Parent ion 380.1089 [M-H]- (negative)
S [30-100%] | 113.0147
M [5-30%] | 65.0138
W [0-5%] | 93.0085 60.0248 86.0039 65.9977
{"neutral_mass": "381.1159", "formula": "C17H20FN3O4S", "precursor_ion": "C17H19FN3O4S-", "smiles": "COc1cccc(S(=O)(=O)NC2CCC(Oc3ncc(F)cn3)CC2)c1", "instrument": "Orbitrap ID-X", "collision_energy": "merged NCE 15/20/60"}
